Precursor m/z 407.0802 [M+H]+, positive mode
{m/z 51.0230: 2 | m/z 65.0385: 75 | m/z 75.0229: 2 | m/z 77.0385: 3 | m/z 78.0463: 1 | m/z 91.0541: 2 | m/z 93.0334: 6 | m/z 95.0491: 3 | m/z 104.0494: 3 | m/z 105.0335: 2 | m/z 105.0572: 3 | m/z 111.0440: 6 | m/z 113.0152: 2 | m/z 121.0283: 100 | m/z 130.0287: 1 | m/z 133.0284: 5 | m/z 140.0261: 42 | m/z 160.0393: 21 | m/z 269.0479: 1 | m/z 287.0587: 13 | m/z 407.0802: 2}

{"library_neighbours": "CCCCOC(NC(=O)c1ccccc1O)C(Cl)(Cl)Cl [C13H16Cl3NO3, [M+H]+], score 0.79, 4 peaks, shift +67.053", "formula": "C22H15ClN2O4", "diagnostic_ions": "77.0385 = phenyl", "groups": "amide; imide; phenol; benzene ring; aryl chloride", "smiles": "O=C(Nc1ccc(Cl)cc1CN1C(=O)c2ccccc2C1=O)c1ccccc1O", "name": "CPPHA", "instrument": "Orbitrap ID-X, MSn scans merged into one pseudo-MS2", "collision_energy": "stepped or merged NCE 15/20/40/60"}
